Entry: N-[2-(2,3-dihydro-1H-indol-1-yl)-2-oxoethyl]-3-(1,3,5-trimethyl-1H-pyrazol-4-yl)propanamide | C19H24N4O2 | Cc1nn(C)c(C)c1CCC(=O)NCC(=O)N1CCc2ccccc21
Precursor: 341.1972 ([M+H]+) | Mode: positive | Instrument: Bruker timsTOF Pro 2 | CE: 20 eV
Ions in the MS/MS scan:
222.124:100[C11H16N3O2+] 341.198:79[C19H25N4O2+] 123.092:41[C7H11N2+] 194.129:14[C10H16N3O+] 120.081:10[C8H10N+] 165.103:8[C9H13N2O+] 177.103:5[C10H13N2O+]
